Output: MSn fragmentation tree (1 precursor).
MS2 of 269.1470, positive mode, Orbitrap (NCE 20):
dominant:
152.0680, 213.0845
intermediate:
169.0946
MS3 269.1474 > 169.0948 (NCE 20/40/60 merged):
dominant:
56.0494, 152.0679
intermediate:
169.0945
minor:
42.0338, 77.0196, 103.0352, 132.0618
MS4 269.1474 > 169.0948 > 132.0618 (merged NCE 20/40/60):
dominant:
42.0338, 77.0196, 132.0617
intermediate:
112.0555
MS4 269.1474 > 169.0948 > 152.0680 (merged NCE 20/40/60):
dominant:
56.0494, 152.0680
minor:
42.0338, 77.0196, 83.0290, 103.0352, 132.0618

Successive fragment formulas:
C11H20F3N2O2+ -(C5H8O2)-> C6H12F3N2+ -(FH4N)-> C6H8F2N+
C11H20F3N2O2+ -(C5H8O2)-> C6H12F3N2+ -(H3N)-> C6H9F3N+
Note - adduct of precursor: [M+H]+
Which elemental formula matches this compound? C11H19F3N2O2
Structure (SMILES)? CC(C)(C)OC(=O)NC1CNCC(C(F)(F)F)C1
Chemical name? cis-3-(Boc-amino)-5-(trifluormethyl)piperidine
